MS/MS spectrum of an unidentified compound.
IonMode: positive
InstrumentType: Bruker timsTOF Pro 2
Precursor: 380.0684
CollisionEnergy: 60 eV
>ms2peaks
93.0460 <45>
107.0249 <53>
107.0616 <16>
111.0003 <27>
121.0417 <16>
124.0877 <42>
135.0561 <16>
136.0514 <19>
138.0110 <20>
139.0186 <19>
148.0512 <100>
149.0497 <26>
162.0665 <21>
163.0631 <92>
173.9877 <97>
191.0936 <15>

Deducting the [M+H]+ adduct from the precursor gives 380.0684 - 1.0073 = 379.0611 Da.
Taking C16H15Cl2N5O2 from the 158 candidates at 10 ppm (+2.2 ppm error, RDBE 11).
Going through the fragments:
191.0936 C9H11N4O+, loss of C7H5Cl2NO
173.9877 C7H6Cl2N+, loss of C9H10N4O2
162.0665 C8H8N3O+, loss of C8H8Cl2N2O
148.0512 C7H6N3O+, loss of C9H10Cl2N2O
138.0110 C7H5ClN+, loss of C9H11ClN4O2
136.0514 C6H6N3O+, loss of C10H10Cl2N2O
111.0003 C6H4Cl+, loss of C10H12ClN5O2
Which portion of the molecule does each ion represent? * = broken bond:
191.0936 *CN(CC)c1ncnc2onc(C)c12
136.0514 *c1ncnc2onc(C)c12
The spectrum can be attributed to N-(2,6-dichlorophenyl)-2-[ethyl({3-methyl-[1,2]oxazolo[5,4-d]pyrimidin-4-yl})amino]acetamide, C16H15Cl2N5O2, CCN(CC(=O)Nc1c(Cl)cccc1Cl)c1ncnc2onc(C)c12.
